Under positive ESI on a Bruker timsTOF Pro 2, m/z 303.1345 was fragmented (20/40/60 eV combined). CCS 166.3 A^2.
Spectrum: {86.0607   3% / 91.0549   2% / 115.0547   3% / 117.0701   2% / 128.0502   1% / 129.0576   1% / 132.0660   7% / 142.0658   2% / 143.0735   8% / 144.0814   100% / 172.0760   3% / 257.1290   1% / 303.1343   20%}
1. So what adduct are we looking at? [M+H]+
2. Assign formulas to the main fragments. 144.0814 C10H10N+; 143.0735 C10H9N+; 132.0660 C5H10NO3+; 115.0547 C9H7+
3. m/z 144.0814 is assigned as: C10H10N+
4. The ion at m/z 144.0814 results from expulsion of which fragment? C6H9NO4
5. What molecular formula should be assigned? C16H18N2O4
6. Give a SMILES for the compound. Cc1cccc2[nH]cc(CC(=O)N3CCOC(C(=O)O)C3)c12
